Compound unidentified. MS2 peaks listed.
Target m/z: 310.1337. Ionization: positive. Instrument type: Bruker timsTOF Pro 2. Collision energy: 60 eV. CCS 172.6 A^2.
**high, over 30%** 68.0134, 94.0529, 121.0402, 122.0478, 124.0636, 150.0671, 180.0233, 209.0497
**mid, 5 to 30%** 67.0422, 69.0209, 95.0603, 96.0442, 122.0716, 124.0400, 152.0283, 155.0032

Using [M+H]+, the arithmetic 310.1337 - 1.0073 gives 309.1264 Da for M.
Taking C13H19N5O2S from the 32 candidates at 10 ppm (+1.5 ppm error, RDBE 7).
Here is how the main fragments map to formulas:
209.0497 C8H9N4OS+, loss of C5H11NO
180.0233 C7H6N3OS+, loss of C6H14N2O
95.0603 C5H7N2+, loss of C8H13N3O2S
94.0529 C5H6N2+, loss of C8H14N3O2S
68.0134 C3H2NO+, loss of C10H18N4OS
Compound: CCCCN(CC(N)=O)c1nn2c(=O)cc(CC)nc2s1; Formula: C13H19N5O2S
